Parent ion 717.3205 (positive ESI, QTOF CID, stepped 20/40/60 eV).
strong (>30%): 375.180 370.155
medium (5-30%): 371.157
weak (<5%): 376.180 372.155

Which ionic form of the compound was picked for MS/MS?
[2M+Na]+
Give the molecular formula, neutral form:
C18H22FN3O3
Structure, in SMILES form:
c1cc(F)ccc1C(NC(=O)CN1CCC(=O)NC1=O)C1CCCC1
